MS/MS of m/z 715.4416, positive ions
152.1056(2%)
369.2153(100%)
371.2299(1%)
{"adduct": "[2M+Na]+", "neutral_mass": "346.2256", "formula": "C20H30N2O3", "precursor_ion": "C40H60N4NaO6+", "fragments": "369.2153 C20H30N2NaO3+", "groups": "methoxy; urea; benzene ring; pyrrolidine", "smiles": "CCOCC1CCN(C(=O)NCC2CCCc3cc(OC)ccc32)C1", "instrument": "Bruker timsTOF Pro 2", "collision_energy": "60 eV", "ccs": "263.6"}
